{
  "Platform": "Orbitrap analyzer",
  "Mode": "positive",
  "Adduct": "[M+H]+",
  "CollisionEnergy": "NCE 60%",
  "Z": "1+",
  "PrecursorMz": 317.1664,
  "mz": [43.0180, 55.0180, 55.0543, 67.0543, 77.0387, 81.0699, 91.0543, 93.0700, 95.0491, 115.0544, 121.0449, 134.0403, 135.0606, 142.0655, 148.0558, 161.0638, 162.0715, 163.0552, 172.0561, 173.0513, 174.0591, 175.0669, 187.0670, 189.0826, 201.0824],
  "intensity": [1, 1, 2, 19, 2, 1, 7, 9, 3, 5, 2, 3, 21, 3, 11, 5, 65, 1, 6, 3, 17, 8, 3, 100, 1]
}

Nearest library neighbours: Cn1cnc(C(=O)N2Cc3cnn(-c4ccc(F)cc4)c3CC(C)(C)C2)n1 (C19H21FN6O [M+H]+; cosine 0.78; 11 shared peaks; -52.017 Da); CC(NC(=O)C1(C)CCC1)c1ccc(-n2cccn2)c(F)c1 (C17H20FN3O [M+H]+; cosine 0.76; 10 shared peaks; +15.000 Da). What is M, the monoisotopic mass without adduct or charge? 316.1587. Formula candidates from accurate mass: C18H21FN2O2 (+1.3 ppm), C13H24F4N2S (-1.6 ppm), C8H19F3N8O2 (+2.6 ppm), C8H22F2N8OS (-4.5 ppm), C21H20N2O (+4.9 ppm); 18 CHNOPSFCl formulas within 5 ppm. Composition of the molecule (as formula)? C18H21FN2O2. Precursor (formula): C18H22FN2O2+. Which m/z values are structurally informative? 91.0543 = benzyl/tropylium. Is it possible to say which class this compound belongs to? Isoindoles. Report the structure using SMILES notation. OC1CCC(C(O)CC2c3c(F)cccc3-c3cncn32)CC1.
